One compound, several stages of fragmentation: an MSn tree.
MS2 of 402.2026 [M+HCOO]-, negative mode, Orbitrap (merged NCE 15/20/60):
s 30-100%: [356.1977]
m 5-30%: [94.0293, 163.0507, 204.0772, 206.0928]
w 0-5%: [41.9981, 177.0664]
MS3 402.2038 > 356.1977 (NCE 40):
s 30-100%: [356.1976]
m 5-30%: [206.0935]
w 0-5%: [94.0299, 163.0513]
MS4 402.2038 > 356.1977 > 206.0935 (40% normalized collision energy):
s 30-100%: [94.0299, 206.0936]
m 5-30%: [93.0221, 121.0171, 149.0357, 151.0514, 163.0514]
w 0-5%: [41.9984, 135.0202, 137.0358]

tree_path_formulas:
C21H28N3O5- -(CH2O2)-> C20H26N3O3- -(C10H14O)-> C10H12N3O2-
Q: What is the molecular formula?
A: C20H27N3O3
Q: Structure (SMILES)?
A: C1CCC(C2CC2C(=O)N2CCN(C(=O)c3ccc(=O)[nH]c3)CC2)CC1
